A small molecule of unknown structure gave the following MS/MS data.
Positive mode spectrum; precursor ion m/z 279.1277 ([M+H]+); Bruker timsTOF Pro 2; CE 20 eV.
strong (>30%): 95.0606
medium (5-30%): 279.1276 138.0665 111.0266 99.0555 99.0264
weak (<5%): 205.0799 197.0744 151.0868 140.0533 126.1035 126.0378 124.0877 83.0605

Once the [M+H]+ adduct is accounted for, M = 279.1277 - 1.0073 = 278.1204 Da.
Candidate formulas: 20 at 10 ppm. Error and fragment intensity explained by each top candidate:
C13H18N4OS +1.0 ppm, 98%
C10H19FN4O2S -3.1 ppm, 96%
C11H23N2O2PS -4.9 ppm, 89%
C12H23ClN2OS -5.5 ppm, 87%
Coverage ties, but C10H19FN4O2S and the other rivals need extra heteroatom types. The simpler C13H18N4OS is right (+1.0 ppm; RDBE 7).
Top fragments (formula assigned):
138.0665 C6H8N3O+, loss of C7H11NS
111.0266 C6H7S+, loss of C7H12N4O
99.0555 C4H7N2O+, loss of C9H12N2S
99.0264 C5H7S+, loss of C8H12N4O
95.0606 C5H7N2+, loss of C8H12N2OS
Here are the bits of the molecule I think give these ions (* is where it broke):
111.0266 *Cc1sccc1C
99.0555 *CNC(=O)N(C)C*
99.0264 *c1sccc1C
95.0606 *Cc1cnn(C)c1
Identified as Cc1ccsc1CNC(=O)N(C)Cc1cnn(C)c1 (molecular formula C13H18N4OS).
